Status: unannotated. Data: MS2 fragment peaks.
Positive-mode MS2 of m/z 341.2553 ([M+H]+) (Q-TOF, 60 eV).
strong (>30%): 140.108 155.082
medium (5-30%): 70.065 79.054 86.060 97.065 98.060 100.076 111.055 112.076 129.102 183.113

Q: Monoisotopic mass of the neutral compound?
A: 340.2474
Q: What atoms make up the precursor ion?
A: C17H33N4O3+
Q: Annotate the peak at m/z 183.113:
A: C9H15N2O2+
Q: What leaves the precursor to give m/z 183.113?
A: C8H18N2O
Q: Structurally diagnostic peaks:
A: 100.076 = methylene-morpholinium; 70.065 = pyrrolinium (proline/pyrrolidine immonium)
Q: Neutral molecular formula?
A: C17H32N4O3
Q: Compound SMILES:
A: CN(C)C1(CNC(=O)N2CCC(N3CCOCC3)C2)CCOCC1
